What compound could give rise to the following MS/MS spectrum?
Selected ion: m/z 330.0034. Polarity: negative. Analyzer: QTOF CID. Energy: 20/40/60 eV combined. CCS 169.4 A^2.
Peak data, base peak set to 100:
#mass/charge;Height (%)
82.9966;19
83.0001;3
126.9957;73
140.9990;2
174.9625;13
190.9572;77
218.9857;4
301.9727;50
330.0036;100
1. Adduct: [M-H]-
2. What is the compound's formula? C13H14ClNO3S2
3. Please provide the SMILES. CCOc1ccc(Cl)cc1S(=O)(=O)NCc1cccs1
4. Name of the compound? 5-chloro-2-ethoxy-N-[(thiophen-2-yl)methyl]benzene-1-sulfonamide
